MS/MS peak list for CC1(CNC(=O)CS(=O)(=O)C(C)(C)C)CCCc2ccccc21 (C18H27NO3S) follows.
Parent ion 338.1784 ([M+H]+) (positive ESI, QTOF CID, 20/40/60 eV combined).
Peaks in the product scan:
m/z=91.054, relInt=66, assignment=C7H7+ | m/z=115.055, relInt=97, assignment=C9H7+ | m/z=117.070, relInt=1000, assignment=C9H9+ | m/z=124.007, relInt=29, assignment=C2H6NO3S+ | m/z=129.070, relInt=62, assignment=C10H9+ | m/z=143.086, relInt=46, assignment=C11H11+ | m/z=145.102, relInt=169, assignment=C11H13+ | m/z=157.102, relInt=52, assignment=C12H13+ | m/z=158.108, relInt=30, assignment=C12H14+ | m/z=159.118, relInt=606, assignment=C12H15+ | m/z=202.124, relInt=107, assignment=C13H16NO+ | m/z=218.155, relInt=319, assignment=C14H20NO+ | m/z=264.106, relInt=146, assignment=C14H18NO2S+ | m/z=282.116, relInt=360, assignment=C14H20NO3S+ | m/z=284.114, relInt=30 | m/z=338.178, relInt=55, assignment=C18H28NO3S+
CCS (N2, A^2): 179.2
